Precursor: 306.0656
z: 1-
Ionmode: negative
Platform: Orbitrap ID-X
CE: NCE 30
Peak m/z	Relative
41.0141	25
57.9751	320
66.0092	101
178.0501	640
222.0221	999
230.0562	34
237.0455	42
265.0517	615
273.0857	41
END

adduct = [M-H]-
precursor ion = C12H12N5O3S-
formula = C12H13N5O3S
smiles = COc1cc(-c2nnc3sc(N)nn23)cc(OC)c1OC
